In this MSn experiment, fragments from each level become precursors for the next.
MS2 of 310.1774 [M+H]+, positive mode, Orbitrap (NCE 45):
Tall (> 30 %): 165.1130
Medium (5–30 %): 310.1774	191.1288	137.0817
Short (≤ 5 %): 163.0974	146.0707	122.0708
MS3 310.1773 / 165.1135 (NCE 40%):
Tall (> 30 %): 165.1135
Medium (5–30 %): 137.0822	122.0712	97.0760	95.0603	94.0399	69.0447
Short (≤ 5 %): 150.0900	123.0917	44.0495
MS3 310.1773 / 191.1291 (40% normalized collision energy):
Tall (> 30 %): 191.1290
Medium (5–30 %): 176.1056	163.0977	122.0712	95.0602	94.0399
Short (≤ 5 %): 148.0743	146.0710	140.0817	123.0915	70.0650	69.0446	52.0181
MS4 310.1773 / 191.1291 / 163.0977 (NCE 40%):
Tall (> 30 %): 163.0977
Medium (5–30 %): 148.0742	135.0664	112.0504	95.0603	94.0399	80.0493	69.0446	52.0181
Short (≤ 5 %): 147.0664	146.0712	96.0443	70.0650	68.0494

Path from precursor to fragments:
C16H20N7+, minus C8H7N3 gives C8H13N4+
C16H20N7+, minus C6H5N3 gives C10H15N4+, minus C2H4 gives C8H11N4+
formula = C16H19N7
smiles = C(#N)c1ncccc1N1CCN(c2nccc(NCC)n2)CC1
